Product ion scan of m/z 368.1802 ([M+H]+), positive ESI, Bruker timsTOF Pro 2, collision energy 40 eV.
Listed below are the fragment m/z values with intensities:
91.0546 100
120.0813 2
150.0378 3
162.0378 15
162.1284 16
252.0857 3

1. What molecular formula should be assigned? C21H25N3OS
2. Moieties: amide; tertiary amine; benzene ring; thiazole
3. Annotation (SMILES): CC(C)N(CC(=O)NCCc1nc2ccccc2s1)Cc1ccccc1
